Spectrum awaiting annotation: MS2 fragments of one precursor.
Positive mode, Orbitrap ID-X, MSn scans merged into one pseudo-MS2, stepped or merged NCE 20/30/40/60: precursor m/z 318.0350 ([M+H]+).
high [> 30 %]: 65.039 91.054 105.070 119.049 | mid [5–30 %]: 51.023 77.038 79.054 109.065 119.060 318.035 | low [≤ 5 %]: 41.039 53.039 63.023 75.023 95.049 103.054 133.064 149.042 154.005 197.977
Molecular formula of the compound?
C16H12ClNO2S
SMILES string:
Cc1ccc(C(=O)CSc2nc3cc(Cl)ccc3o2)cc1
